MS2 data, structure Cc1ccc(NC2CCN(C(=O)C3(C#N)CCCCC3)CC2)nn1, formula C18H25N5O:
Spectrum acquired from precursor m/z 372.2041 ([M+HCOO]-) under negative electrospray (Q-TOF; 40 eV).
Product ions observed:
mass: 191.130 326.197 108.057 95.062 134.072 189.117
RelativeIntensity: 100 51 17 6 4 4
ion: [C10H15N4-] [C18H24N5O-] [C5H6N3-] [C5H7N2-] [C7H8N3-] -
Ion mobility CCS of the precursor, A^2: 269.2
